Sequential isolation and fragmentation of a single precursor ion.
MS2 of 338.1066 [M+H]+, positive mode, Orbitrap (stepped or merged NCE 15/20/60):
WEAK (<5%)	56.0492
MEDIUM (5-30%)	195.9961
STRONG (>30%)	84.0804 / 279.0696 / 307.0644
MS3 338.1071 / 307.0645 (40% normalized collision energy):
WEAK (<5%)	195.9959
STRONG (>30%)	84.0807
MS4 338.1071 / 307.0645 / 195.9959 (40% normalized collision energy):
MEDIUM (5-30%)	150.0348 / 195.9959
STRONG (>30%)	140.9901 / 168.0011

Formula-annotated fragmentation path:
C16H18ClFN3O2+, minus CH5N gives C15H13ClFN2O2+, minus C6H9NO gives C9H4ClFNO+
Q: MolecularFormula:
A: C16H17ClFN3O2
Q: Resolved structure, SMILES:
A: CNC(=O)C1CCCCN1C(=O)c1[nH]c2ccc(F)cc2c1Cl
Q: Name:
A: 1-(3-chloro-5-fluoro-1H-indole-2-carbonyl)-N-methylpiperidine-2-carboxamide
